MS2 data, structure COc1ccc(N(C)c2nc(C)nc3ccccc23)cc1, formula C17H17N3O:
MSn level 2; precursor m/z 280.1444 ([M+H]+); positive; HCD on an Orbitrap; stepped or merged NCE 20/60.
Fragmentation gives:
MZ = 280.1446 250.0975 265.1210 222.1026
Relative = 100 77 4 4
